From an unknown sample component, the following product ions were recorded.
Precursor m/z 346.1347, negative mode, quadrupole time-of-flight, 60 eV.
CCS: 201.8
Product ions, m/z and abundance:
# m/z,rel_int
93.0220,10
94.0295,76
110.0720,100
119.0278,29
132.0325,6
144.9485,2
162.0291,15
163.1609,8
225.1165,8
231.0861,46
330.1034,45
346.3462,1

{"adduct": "[M-H]-", "fragments": "330.1034 C15H16N5O2S-, 225.1165 C10H17N4S-, 94.0295 C5H4NO-", "formula": "C16H21N5O2S", "groups": "amide, aniline nitrogen, pyridine, piperazine", "smiles": "CC(C)(C)c1nsc(N2CCN(C(=O)c3ccc(=O)[nH]c3)CC2)n1", "name": "5-[4-(3-tert-butyl-1,2,4-thiadiazol-5-yl)piperazine-1-carbonyl]-1,2-dihydropyridin-2-one"}
